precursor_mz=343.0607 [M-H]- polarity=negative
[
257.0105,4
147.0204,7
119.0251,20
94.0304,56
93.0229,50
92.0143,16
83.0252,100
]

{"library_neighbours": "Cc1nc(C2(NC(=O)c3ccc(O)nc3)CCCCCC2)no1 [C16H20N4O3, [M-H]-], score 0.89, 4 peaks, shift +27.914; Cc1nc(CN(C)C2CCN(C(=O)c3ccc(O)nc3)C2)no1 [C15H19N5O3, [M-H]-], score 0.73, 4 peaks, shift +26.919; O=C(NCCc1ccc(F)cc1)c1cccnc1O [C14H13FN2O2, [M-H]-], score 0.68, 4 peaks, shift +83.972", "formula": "C16H13ClN4O3", "fragments": "119.0251 C6H3N2O-; 94.0304 C5H4NO-; 83.0252 C3H3N2O-", "groups": "amide, benzene ring, pyridine, aryl chloride", "smiles": "c1cc(Cl)ccc1C(NC(=O)c1cncc(O)c1)c1noc(C)n1", "instrument": "Bruker timsTOF Pro 2", "collision_energy": "60 eV", "ccs": "191.3"}
